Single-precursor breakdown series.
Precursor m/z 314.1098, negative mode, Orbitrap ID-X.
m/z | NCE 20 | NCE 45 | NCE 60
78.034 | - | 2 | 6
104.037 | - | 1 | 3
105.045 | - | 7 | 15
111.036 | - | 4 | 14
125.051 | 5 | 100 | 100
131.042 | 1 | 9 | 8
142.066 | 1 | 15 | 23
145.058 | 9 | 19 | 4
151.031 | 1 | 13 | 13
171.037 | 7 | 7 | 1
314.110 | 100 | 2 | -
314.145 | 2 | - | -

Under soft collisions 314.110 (C17H14F2N3O-) leads; under hard collisions 125.051 (C6H6FN2-) leads.
Adduct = [M-H]-
Formula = C17H15F2N3O
Smiles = Cc1cc(C(F)F)nn1CC(=O)Nc1cccc2ccccc12
